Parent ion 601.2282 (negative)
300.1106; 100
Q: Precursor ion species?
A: [2M-H]-
Q: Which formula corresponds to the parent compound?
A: C14H15N5O3
Q: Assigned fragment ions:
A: 300.1106 C14H14N5O3-
Q: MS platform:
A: Bruker timsTOF Pro 2
Q: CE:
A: 20 eV
Q: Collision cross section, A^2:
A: 234.3
